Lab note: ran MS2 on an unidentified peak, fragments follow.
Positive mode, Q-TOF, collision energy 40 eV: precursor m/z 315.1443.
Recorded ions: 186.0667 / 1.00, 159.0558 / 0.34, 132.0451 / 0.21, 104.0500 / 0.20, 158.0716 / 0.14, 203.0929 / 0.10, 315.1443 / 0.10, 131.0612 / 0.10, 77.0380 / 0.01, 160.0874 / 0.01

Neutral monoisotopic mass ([M+H]+): 315.1443 - 1.0073 = 314.1370 Da
Formula: C16H18N4O3, -2.8 ppm, RDBE 10 (one of 41 candidates at 10 ppm).
Assign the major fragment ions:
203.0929 C10H11N4O+, loss of C6H8O2
186.0667 C10H8N3O+, loss of C6H11NO2
158.0716 C9H8N3+, loss of C7H11NO3
132.0451 C8H6NO+, loss of C8H13N3O2
104.0500 C7H6N+, loss of C9H13N3O3
All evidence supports C16H18N4O3 with the connectivity Cc1cc(-n2cncn2)ccc1C(=O)NC1CCC(C(=O)O)C1.
